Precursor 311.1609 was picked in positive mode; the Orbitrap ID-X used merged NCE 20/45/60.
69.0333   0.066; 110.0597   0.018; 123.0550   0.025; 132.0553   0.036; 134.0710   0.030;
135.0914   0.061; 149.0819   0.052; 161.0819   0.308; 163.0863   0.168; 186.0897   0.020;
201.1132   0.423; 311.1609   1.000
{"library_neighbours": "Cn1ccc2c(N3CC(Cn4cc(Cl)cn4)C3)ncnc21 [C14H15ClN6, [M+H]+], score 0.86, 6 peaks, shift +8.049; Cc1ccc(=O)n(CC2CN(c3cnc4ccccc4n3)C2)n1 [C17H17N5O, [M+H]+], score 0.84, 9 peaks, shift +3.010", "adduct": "[M+H]+", "neutral_mass": "310.1542", "formula": "C16H18N6O", "smiles": "Cc1ccc(=O)n(CC2CN(c3ncnc4cc(C)[nH]c34)C2)n1"}
